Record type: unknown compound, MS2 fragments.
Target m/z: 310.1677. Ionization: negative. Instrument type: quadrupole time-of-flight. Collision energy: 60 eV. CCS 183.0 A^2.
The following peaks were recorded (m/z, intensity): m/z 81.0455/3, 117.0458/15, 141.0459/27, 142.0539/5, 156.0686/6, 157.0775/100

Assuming [M-H]-, what neutral mass results? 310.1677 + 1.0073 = 311.1750 Da.
Of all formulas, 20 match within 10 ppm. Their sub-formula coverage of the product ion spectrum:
C17H21N5O +1.2 ppm, 96%
C14H22FN5O2 -2.5 ppm, 83%
C15H26N3O2P -4.1 ppm, 79%
C14H25N5OS -9.7 ppm, 79%
Final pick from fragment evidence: C17H21N5O, at +1.2 ppm, RDBE 10.
Product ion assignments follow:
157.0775 C10H9N2-, loss of C7H11N3O
156.0686 C10H8N2-, loss of C7H12N3O
142.0539 C9H6N2-, loss of C8H14N3O
141.0459 C9H5N2-, loss of C8H15N3O
117.0458 C7H5N2-, loss of C10H15N3O
The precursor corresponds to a C17H21N5O species with structure c1ccc2[nH]c(C(C)(C)NC(=O)c3cc(C)nn3CC)nc2c1.
